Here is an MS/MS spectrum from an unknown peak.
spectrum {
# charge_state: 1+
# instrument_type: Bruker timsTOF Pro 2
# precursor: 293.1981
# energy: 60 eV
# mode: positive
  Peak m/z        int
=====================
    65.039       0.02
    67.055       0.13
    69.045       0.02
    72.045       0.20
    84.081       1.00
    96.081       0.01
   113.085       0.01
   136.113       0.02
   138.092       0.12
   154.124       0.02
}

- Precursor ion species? [M+H]+
- Molecular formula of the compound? C15H24N4O2
- Annotated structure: O=C(CCn1cccn1)NC1CCCC1N1CCC(O)C1
